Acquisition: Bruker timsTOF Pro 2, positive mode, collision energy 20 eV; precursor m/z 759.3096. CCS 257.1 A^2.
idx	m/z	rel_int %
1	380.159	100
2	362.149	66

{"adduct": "[2M+H]+", "formula": "C19H20F3N3O2", "precursor_ion": "C38H41F6N6O4+", "rdbe": "10"}
